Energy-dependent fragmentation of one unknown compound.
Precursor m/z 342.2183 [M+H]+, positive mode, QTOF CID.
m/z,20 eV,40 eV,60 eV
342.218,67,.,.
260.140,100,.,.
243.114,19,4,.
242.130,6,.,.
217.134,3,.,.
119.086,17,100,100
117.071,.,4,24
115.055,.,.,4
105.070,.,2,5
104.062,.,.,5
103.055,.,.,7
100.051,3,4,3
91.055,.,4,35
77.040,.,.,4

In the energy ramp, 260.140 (C14H18N3O2+) starts as the base peak and 119.086 (C9H11+) ends as it.
FRAGMENTS	260.140 C14H18N3O2+, 243.114 C14H15N2O2+, 119.086 C9H11+, 117.071 C9H9+, 91.055 C7H7+
FORMULA	C20H27N3O2
SMILES	Cc1ccccc1C(C)Cc1nc(CC(=O)NC2CCCCC2)no1
